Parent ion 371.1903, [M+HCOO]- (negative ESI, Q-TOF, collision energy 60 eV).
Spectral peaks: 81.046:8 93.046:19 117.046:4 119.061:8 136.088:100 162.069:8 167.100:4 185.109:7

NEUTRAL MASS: 326.1918
FORMULA: C16H24F2N4O
RDBE: 6
GROUPS: urea, pyrazole
SMILES: FC1(F)CCC(CCNC(=O)NC2CCc3[nH]ncc3C2)CC1
